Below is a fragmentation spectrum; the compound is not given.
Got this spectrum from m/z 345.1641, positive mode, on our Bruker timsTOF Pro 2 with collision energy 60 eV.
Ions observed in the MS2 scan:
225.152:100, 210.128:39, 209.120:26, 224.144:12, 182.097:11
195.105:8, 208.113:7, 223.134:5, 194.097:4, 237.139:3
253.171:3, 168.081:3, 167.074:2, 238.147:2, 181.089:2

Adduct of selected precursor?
[M+H]+
Formula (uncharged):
C19H24N2O2S
Best-matching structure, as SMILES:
CC(C)(C)c1cccc(-c2cccc(CN3CCCS3(=O)=O)c2)n1
